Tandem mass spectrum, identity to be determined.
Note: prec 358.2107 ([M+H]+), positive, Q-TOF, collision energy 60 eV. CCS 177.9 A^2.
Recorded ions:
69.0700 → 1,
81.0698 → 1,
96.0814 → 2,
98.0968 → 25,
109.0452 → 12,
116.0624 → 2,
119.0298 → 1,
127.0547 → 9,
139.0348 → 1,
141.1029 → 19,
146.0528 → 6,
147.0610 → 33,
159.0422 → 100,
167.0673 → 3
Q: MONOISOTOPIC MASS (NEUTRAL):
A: 357.2028
Q: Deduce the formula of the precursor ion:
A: C18H27F3N3O+
Q: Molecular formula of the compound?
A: C18H26F3N3O
Q: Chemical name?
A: 3-methyl-1-[(piperidin-4-yl)methyl]-3-{1-[2-(trifluoromethyl)phenyl]propan-2-yl}urea
Q: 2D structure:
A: CC(Cc1ccccc1C(F)(F)F)N(C)C(=O)NCC1CCNCC1
